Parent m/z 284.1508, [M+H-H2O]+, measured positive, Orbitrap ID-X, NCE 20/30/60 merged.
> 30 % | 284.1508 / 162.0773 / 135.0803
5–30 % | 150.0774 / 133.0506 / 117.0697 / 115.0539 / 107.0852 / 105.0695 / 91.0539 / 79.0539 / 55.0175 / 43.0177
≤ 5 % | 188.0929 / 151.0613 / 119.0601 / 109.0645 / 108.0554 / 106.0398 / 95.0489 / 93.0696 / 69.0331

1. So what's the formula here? C15H19N5O2
2. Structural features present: alcohol; aniline nitrogen; furan; imidazole; pyrimidine
3. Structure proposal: Cc1cc(C(O)CCNc2ncnc3c2ncn3C)c(C)o1
